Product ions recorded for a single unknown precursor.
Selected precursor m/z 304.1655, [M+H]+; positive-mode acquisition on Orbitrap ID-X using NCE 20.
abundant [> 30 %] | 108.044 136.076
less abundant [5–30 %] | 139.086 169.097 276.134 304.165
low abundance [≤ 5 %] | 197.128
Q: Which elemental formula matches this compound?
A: C16H21N3O3
Q: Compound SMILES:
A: CCOc1ncccc1CN(C)C(=O)Cc1c(C)noc1C
Q: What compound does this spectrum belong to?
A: 2-(3,5-DIMETHYL-1,2-OXAZOL-4-YL)-N-[(2-ETHOXYPYRIDIN-3-YL)METHYL]-N-METHYLACETAMIDE
